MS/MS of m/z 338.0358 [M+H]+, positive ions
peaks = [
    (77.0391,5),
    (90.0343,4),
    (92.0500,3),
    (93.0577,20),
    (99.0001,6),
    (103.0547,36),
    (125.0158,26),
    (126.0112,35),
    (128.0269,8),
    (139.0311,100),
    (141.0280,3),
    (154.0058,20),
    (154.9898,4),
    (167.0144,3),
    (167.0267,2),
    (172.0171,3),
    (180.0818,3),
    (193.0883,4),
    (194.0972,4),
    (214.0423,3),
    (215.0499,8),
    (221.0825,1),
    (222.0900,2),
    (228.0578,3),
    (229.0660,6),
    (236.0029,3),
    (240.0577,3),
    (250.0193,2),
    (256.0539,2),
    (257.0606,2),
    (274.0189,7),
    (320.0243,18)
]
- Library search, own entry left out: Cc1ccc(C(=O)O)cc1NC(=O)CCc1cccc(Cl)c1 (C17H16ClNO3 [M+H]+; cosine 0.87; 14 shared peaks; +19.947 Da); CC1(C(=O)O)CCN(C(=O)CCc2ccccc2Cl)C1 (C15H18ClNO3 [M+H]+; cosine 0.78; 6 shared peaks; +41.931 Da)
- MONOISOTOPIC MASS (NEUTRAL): 337.0272
- Which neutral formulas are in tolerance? C16H13Cl2NO3 (+3.8 ppm), C18H9FNO3P (-5.6 ppm), C8H17Cl2N3O5S (+5.7 ppm); 103 CHNOPSFCl formulas within 10 ppm
- From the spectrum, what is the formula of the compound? C16H13Cl2NO3
- What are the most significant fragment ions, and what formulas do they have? 139.0311 C8H8Cl+; 126.0112 C6H5ClN+; 125.0158 C7H6Cl+; 103.0547 C8H7+; 93.0577 C6H7N+
- Fingerprint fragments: 125.0158 = chlorobenzyl, 77.0391 = phenyl
- Enter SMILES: Clc1ccc(NC(=O)CCc2cccc(Cl)c2)cc1C(=O)O
- What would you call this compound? 2-chloro-5-[3-(3-chlorophenyl)propanamido]benzoic acid
- Which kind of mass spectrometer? Bruker timsTOF Pro 2
- Energy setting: 40 eV
